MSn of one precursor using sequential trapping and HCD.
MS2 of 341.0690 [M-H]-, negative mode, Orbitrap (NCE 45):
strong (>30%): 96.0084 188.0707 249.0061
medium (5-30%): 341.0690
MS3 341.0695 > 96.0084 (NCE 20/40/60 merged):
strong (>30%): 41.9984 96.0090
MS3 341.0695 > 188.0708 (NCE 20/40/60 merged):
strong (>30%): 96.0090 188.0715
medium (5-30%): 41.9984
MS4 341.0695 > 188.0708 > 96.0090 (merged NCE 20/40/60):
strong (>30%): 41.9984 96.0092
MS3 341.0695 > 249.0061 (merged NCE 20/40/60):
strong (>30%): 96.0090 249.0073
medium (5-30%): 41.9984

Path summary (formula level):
C18H14ClN2O3- -(C14H12ClNO)-> C4H2NO2-
C18H14ClN2O3- -(C7H4ClNO)-> C11H10NO2- -(C7H8)-> C4H2NO2-
C18H14ClN2O3- -(C7H8)-> C11H6ClN2O3-
From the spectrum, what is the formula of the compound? C18H15ClN2O3. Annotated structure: C1=CC2C3CC3C1C1C(=O)N(NC(=O)c3ccc(Cl)cc3)C(=O)C21.
